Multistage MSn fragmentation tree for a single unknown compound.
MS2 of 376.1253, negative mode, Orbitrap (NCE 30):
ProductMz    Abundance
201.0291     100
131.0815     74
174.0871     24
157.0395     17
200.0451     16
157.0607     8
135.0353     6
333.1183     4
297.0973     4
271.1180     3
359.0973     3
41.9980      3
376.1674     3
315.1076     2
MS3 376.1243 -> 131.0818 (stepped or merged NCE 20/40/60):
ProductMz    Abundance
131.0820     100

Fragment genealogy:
C16H18N5O6- -(C11H7N3O4)-> C5H11N2O2-
ADDUCT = [M-H]-
FORMULA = C16H19N5O6
SMILES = NC(=O)NCCCC(NC(=O)Cn1c(=O)[nH]c2ccccc2c1=O)C(=O)O
